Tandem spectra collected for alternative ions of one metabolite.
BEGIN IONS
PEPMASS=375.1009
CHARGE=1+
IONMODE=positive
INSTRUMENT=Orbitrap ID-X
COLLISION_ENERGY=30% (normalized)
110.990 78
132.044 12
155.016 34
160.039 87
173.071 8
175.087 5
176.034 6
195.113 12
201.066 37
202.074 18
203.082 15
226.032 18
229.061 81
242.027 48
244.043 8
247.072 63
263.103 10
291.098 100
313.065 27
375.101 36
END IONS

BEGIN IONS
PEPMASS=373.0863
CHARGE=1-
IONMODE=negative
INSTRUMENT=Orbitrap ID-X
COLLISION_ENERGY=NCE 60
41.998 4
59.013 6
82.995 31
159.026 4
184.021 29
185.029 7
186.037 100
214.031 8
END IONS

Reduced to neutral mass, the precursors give 374.0936 from 375.1009 as [M+H]+, 374.0936 from 373.0863 as [M-H]-.
1. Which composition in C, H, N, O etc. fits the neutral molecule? C18H18N2O5S
2. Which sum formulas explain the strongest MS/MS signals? from the [M+H]+ precursor, 291.098 C14H15N2O5+; 247.072 C12H11N2O4+; 229.061 C12H9N2O3+; 160.039 C9H6NO2+; 110.990 C5H3OS+
3. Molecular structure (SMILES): O=C(C1=C(O)C(=O)N(CCOCCO)C1c1ccccn1)c1cccs1
